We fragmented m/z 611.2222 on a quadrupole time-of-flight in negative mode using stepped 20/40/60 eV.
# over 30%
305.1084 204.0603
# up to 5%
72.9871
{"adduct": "[2M-H]-", "formula": "C14H18N4O2S", "smiles": "Cc1cc(C)cc(-c2nnc(NC(=O)NCCCO)s2)c1", "name": "1-[5-(3,5-dimethylphenyl)-1,3,4-thiadiazol-2-yl]-3-(3-hydroxypropyl)urea"}
